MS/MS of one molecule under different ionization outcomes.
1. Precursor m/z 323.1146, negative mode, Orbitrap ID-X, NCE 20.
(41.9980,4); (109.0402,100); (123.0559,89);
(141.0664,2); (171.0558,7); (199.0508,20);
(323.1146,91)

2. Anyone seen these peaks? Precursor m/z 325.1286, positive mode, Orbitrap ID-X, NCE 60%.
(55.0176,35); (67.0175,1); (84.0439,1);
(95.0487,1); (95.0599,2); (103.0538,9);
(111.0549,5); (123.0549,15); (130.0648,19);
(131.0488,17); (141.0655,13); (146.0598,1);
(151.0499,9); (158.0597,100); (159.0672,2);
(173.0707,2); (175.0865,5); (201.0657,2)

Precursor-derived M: 324.1219 from 323.1146 as [M-H]-; 324.1213 from 325.1286 as [M+H]+.
1. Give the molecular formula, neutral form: C17H16N4O3
2. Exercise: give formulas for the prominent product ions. from the [M+H]+ precursor, 158.0597 C10H8NO+, 151.0499 C7H7N2O2+, 130.0648 C9H8N+, 123.0549 C6H7N2O+, 55.0176 C3H3O+
3. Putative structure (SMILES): Cc1cc(=O)n(CC(=O)NCc2ccc(-c3ccoc3)nc2)cn1
